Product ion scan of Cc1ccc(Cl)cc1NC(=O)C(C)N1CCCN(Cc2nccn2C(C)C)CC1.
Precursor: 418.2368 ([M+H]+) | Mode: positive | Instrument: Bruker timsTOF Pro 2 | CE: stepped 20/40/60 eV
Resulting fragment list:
pic 70.065 / 8 "C4H8N+", pic 81.045 / 54 "C4H5N2+", pic 112.100 / 36 "C6H12N2+", pic 123.092 / 61 "C7H11N2+", pic 139.123 / 9 "C8H15N2+", pic 239.094 / 9 "C12H16ClN2O+", pic 308.152 / 24 "C16H23ClN3O+", pic 418.238 / 100 "C22H33ClN5O+"
